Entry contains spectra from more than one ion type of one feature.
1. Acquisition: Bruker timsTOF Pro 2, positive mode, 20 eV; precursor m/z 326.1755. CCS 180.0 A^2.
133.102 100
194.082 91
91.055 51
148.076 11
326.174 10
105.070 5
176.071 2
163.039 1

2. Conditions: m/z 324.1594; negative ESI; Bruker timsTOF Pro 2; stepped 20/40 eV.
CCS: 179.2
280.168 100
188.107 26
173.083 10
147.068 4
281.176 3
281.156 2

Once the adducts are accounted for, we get 325.1682 from 326.1755 as [M+H]+, 325.1667 from 324.1594 as [M-H]-.
Which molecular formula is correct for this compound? C20H23NO3. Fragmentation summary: from the [M+H]+ precursor, 194.082 C10H12NO3+; 148.076 C9H10NO+; 133.102 C10H13+; 105.070 C8H9+; 91.055 C7H7+. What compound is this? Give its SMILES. CC(C)C(c1ccccc1)N(C)C(=O)c1cccc(CC(=O)O)c1.
